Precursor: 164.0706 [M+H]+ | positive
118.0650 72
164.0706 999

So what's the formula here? C9H9NO2. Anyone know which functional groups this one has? carboxylic acid; pyridine. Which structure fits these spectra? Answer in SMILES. C(=O)(O)C1Cc2cccnc2C1. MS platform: Orbitrap ID-X. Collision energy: 20% (normalized).
